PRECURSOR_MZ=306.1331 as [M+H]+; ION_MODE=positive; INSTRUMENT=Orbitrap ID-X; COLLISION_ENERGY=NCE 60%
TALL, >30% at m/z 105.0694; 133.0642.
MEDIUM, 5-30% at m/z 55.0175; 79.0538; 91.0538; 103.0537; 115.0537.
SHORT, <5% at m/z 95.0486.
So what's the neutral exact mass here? 305.1263. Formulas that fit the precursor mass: C16H19NO5 (-1.6 ppm), C10H20N5O4P (+1.7 ppm), C11H19F4NO4 (+2.6 ppm); 15 CHNOPSFCl formulas within 5 ppm. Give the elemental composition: C16H19NO5. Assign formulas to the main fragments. 133.0642 C9H9O+, 105.0694 C8H9+, 91.0538 C7H7+. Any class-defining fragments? 91.0538 = benzyl/tropylium. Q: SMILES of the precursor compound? O=C(O)CC1COCCN1C(=O)C1OCCc2ccccc21.
